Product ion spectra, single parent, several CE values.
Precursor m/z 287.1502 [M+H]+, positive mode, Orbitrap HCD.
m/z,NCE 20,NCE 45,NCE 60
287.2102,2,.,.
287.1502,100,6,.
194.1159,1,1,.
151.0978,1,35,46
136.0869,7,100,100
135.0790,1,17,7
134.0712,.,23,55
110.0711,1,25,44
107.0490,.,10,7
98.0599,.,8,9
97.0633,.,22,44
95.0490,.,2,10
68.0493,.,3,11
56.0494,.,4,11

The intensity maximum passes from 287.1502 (C15H19N4O2+) at low energy to 136.0869 (C7H10N3+) at high energy.
Deduce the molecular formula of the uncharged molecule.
C15H18N4O2
Connectivity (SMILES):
Cc1nc2n(n1)CC(NC(=O)COc1ccccc1)CC2
